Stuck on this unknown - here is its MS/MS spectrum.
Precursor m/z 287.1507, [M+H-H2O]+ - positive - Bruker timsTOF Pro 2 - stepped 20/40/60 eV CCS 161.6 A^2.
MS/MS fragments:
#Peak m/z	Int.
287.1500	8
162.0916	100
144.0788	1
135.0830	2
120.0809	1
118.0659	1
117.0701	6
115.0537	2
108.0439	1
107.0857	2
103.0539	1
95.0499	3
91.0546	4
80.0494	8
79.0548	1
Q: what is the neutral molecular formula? C15H20N4O3
Suggested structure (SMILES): CC(=O)Nc1ccn(C2CCN(Cc3ccc(CO)o3)C2)n1
